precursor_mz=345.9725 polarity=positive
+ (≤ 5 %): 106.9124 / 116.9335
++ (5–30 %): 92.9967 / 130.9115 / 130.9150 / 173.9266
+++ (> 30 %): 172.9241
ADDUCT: [M+H]+
FORMULA: C12H12BrNO4S
FRAGMENTS: 172.9241 C5H2BrO2+, 92.9967 C5HO2+
SMILES: C#CCN(C(=O)c1ccoc1Br)C1CCS(=O)(=O)C1
NAME: 2-bromo-N-(1,1-dioxo-1lambda6-thiolan-3-yl)-N-(prop-2-yn-1-yl)furan-3-carboxamide
INSTRUMENT: Bruker timsTOF Pro 2
COLLISION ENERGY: 40 eV
CCS: 161.8
